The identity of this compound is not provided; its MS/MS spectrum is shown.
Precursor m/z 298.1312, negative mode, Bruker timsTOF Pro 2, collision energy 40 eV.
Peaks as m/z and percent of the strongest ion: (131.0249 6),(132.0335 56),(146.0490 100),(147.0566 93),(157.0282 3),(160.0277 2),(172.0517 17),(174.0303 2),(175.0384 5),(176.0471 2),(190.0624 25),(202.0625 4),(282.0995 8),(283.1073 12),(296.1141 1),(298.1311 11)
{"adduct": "[M-H]-", "neutral_losses": "CH3 (a methyl radical) to 283.1073", "formula": "C15H17N5O2", "smiles": "Cc1c(CNC(=O)c2ccc3c(c2)[nH]c(=O)n3C)cnn1C"}
